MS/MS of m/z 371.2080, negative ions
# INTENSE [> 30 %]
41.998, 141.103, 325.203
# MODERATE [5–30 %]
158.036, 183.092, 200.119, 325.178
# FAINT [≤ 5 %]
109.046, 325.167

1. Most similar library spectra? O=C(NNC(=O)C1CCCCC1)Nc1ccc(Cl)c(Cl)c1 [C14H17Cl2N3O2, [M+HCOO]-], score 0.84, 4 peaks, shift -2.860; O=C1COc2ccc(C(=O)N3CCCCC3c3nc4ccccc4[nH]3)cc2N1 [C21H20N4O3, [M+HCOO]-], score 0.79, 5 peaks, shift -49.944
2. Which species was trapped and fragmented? [M+HCOO]-
3. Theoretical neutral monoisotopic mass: 326.2107
4. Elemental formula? C19H26N4O
5. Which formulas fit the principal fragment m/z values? 325.203 C19H25N4O-; 200.119 C12H14N3-; 183.092 C12H11N2-; 141.103 C7H13N2O-; 41.998 CNO-
6. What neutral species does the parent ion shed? CH2O2 (formic acid from the adduct) to 325.203
7. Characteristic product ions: 41.998 = cyanate
8. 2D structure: CCC(NC(=O)CCC1CCNC1)c1ncc(-c2ccccc2)[nH]1
9. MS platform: Orbitrap ID-X, MSn scans merged into one pseudo-MS2
10. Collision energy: stepped or merged NCE 15/20/40/60
